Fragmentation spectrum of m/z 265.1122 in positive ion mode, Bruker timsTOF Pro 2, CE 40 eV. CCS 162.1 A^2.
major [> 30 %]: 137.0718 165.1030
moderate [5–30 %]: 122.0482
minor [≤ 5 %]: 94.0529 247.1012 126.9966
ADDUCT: [M+H]+
FORMULA: C12H16N4OS
SMILES: CCn1nc(C(C)C)cc1C(=O)Nc1nccs1
